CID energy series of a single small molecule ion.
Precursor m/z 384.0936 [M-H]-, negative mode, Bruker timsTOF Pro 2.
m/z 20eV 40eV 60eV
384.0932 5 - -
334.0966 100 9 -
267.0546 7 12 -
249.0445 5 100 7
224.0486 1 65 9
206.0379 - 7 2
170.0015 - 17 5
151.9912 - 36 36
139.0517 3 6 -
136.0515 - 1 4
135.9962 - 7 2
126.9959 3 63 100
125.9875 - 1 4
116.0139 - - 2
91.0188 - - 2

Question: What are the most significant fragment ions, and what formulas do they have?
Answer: 334.0966 C16H17ClN3O3-, 224.0486 C11H11ClNO2-, 170.0015 C7H5ClNO2-
Question: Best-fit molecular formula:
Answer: C17H18ClF2N3O3
Question: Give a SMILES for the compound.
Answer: CC(C)C(NC(=O)c1cc(Cl)ccc1OC(F)F)c1nc(C2CC2)no1
